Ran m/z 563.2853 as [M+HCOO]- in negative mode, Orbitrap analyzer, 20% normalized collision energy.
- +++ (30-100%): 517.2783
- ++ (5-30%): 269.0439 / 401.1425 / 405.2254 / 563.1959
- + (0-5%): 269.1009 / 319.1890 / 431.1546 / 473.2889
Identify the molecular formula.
C29H42O8
Which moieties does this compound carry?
lactone; ketone; alcohol; steroid-type tetracycle
Structure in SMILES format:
CC1OC(=O)C(C)C1CC(=O)C(C)(O)C1CCC2(O)C3=CC(=O)C4CC(O)C(O)CC4(C)C3CCC12C
